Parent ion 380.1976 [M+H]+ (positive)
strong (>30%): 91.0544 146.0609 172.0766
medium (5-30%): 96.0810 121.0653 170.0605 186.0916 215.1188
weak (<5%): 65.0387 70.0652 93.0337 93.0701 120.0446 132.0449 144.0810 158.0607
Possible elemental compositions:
C15H25N9OS (+0.1 ppm), C17H28F3N3OS (-0.5 ppm), C22H25N3O3 (+1.9 ppm), C14H29F4N3O2S (-3.5 ppm), C17H23F2N7O (-7.6 ppm); 58 CHNOPSFCl formulas within 10 ppm
From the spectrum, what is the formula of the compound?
C22H25N3O3
Hallmark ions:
91.0544 = benzyl/tropylium
Structural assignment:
COc1ccccc1CNC(=O)CN1CCCC(c2nc3ccccc3o2)C1
Identify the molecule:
2-[3-(1,3-benzoxazol-2-yl)piperidin-1-yl]-N-[(2-methoxyphenyl)methyl]acetamide
Instrument:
Bruker timsTOF Pro 2
Which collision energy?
60 eV
CCS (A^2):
196.7
